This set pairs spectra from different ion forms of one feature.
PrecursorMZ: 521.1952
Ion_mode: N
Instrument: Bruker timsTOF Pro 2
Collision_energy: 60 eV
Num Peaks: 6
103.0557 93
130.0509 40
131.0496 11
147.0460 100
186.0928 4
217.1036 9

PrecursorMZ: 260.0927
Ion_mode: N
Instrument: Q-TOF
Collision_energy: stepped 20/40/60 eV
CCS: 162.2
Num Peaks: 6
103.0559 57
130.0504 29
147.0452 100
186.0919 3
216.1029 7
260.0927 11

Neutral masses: 261.1012 from 521.1952 as [2M-H]-; 261.1000 from 260.0927 as [M-H]-.
FORMULA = C14H15NO4
FRAGMENTS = from the [M-H]- precursor, 216.1029 C13H14NO2-, 186.0919 C12H12NO-, 130.0504 C5H8NO3-, 103.0559 C8H7-
SMILES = O=C(O)C1COCCN1C(=O)C1Cc2ccccc21
